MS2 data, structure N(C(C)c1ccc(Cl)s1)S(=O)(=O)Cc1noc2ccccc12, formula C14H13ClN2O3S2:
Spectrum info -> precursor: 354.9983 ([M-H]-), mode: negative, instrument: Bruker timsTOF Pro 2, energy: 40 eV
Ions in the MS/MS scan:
118.030,1.00 (C7H4NO-)
116.957,0.84 (C4H2ClS-)
123.014,0.60
80.980,0.35 (C4HS-)
117.034,0.22 (C8H5O-)
211.022,0.21
106.042,0.20
130.029,0.17 (C8H4NO-)
120.045,0.16 (C7H6NO-)
93.034,0.16
173.073,0.14
132.045,0.11 (C8H6NO-)
Ion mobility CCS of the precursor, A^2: 184.4
